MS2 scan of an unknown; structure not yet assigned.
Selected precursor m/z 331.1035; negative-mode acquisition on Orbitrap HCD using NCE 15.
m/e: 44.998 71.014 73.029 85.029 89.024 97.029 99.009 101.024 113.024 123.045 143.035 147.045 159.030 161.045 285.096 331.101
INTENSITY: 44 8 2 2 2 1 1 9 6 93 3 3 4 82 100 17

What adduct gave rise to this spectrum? [M+HCOO]-. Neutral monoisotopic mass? 286.1053. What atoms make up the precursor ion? C14H19O9-. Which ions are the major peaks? 161.045 C6H9O5-; 123.045 C7H7O2-; 101.024 C4H5O3-; 71.014 C3H3O2-; 44.998 CHO2-. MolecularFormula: C13H18O7. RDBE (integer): 5. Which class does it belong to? Organic oxygen compounds > Organooxygen compounds > Carbohydrates and carbohydrate conjugates. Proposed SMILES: Cc1cc(O)cc(OC2OC(CO)C(O)C(O)C2O)c1. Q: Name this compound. Orcinol glucoside. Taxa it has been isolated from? Molineria capitulata, Helichrysum arenarium, Curculigo orchioides, Curculigo breviscapa.
